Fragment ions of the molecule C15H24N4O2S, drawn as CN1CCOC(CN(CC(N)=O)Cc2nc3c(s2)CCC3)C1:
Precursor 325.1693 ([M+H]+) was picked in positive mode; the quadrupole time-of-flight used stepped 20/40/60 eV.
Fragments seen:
idx  Mass  I(rel)
1  94.0651  3
2  97.0108  15
3  100.0758  5
4  111.0265  4
5  112.0759  2
6  138.0377  100
7  140.0335  5
8  181.0799  6
9  188.1399  19
10  280.1477  3
11  325.1694  38
